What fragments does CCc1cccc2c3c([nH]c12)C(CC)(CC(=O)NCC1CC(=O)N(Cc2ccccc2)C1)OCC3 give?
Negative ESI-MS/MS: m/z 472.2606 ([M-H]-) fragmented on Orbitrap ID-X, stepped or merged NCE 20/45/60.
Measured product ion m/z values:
```
58.0291, 3
185.0830, 3
197.1192, 9
210.1269, 3
212.1426, 100
224.1426, 3
226.1219, 3
238.1219, 14
242.1532, 66
245.1277, 3
472.2579, 29
```
